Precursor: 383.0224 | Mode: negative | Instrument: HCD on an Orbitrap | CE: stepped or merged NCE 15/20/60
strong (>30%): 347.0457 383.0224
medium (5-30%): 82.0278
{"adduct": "[M+Cl]-", "formula": "C16H14Cl2N4O", "smiles": "c1(Cl)ccc(COc2cccc(CNc3ncn[nH]3)c2)c(Cl)c1"}
